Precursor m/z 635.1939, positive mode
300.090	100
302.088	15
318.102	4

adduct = [2M+H]+
formula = C16H16ClN3O2
fragments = 300.090 C16H15ClN3O+
groups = amide; lactam; benzene ring; pyridine; aryl chloride
smiles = O=C1CCCC(CNC(=O)c2nc3ccccc3cc2Cl)N1
instrument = Bruker timsTOF Pro 2
collision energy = 40 eV
ccs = 233.3
